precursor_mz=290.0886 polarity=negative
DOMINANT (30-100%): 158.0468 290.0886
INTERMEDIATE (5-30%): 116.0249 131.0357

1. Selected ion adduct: [M-H]-
2. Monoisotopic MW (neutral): 291.0968
3. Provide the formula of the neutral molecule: C12H13N5O4
4. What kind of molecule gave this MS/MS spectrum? Nucleosides, nucleotides, and analogues / Pyrrolopyrimidine nucleosides and nucleotides
5. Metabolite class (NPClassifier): Carbohydrates / Nucleosides / Purine nucleos(t)ides
6. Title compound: Toyocamycin
7. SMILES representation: c1nc(N)c2c(C#N)cn(C3OC(CO)C(O)C3O)c2n1
8. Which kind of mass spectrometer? Orbitrap ID-X
9. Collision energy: stepped or merged NCE 20/30/60
